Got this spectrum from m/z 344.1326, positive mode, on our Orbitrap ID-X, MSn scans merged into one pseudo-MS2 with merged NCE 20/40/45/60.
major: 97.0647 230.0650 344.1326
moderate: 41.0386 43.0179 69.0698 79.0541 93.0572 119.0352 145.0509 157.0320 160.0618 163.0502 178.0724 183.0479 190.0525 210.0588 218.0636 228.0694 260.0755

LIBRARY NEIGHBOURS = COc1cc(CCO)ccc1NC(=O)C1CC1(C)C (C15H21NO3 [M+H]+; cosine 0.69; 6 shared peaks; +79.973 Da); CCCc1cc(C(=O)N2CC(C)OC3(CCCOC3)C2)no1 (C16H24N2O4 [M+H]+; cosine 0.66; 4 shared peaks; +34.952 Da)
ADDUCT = [M+H]+
FORMULA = C14H16F3N5O2
FRAGMENTS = 260.0755 C9H9F3N5O+, 230.0650 C8H7F3N5+, 210.0588 C8H6F2N5+, 119.0352 C5H3N4+, 97.0647 C6H9O+, 79.0541 C6H7+, 43.0179 C2H3O+, 41.0386 C3H5+
SMILES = FC(F)(F)c1nc(N2CCOC3(CCCOC3)C2)c2[nH]cnc2n1
